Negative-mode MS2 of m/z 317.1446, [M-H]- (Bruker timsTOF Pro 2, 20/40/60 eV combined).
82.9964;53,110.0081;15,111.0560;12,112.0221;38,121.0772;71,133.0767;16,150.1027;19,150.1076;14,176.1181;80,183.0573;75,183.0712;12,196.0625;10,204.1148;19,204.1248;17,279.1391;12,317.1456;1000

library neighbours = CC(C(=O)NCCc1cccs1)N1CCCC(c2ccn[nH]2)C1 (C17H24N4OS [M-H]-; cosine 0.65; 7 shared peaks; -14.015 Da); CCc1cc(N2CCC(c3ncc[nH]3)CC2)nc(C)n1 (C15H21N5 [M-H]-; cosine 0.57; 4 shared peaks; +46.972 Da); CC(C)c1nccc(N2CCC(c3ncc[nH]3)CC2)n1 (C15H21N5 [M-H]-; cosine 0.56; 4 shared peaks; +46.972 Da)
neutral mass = 318.1514
formula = C16H22N4OS
fragments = 176.1181 C10H14N3-; 121.0772 C7H9N2-; 112.0221 C5H6NS-; 82.9964 C4H3S-
name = 2-[3-(1H-pyrazol-5-yl)piperidin-1-yl]-N-[(thiophen-2-yl)methyl]propanamide
smiles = CC(C(=O)NCc1cccs1)N1CCCC(c2ccn[nH]2)C1
